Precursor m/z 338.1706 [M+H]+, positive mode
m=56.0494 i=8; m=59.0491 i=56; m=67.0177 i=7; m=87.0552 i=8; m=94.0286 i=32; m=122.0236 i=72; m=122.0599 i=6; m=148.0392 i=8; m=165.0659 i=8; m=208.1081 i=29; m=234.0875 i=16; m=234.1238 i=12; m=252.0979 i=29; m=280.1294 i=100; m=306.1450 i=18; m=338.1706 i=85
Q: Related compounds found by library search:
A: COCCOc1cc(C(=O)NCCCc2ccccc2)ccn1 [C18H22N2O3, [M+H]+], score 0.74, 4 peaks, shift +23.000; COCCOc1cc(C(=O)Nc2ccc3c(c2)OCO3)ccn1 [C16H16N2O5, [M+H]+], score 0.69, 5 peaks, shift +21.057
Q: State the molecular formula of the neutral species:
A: C16H23N3O5
Q: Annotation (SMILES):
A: CCOC(=O)N1CCN(C(=O)c2ccnc(OCCOC)c2)CC1
Q: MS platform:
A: Orbitrap ID-X, MSn scans merged into one pseudo-MS2
Q: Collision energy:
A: stepped or merged NCE 20/30/40/60
